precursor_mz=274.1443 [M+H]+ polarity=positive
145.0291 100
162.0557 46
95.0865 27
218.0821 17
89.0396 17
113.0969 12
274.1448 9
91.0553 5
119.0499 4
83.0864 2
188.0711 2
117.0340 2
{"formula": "C16H19NO3", "fragments": "162.0557 C9H8NO2+, 145.0291 C9H5O2+, 95.0865 C7H11+", "smiles": "CC1(C)CC(NC(=O)c2coc3ccccc23)CCO1", "instrument": "Bruker timsTOF Pro 2", "collision_energy": "20/40/60 eV combined", "ccs": "162.6"}
